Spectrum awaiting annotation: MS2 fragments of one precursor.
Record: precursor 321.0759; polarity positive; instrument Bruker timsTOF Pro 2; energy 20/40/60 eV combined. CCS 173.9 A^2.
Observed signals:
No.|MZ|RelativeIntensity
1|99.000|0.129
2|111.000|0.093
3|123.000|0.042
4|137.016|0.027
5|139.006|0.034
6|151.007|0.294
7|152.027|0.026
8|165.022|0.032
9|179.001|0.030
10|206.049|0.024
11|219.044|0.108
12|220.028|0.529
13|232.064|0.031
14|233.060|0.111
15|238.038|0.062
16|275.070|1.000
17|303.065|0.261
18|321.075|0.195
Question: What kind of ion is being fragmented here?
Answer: [M+H]+
Question: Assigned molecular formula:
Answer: C14H13ClN4O3
Question: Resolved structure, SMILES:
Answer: Cc1nc(C(=O)NC2(C(=O)O)CC2)nn1-c1ccccc1Cl
